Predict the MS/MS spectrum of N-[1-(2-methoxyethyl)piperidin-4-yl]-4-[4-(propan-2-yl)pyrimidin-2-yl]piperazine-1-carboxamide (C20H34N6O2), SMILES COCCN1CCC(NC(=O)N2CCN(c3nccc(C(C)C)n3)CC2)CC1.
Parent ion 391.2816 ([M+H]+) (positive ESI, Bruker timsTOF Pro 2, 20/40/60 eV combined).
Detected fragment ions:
    m/z=142.124 int=7 label=C8H16NO+
    m/z=153.103 int=35 label=C8H13N2O+
    m/z=164.119 int=7 label=C9H14N3+
    m/z=185.129 int=100 label=C9H17N2O2+
    m/z=207.161 int=14 label=C11H19N4+
    m/z=391.282 int=22 label=C20H35N6O2+
CCS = 206.3
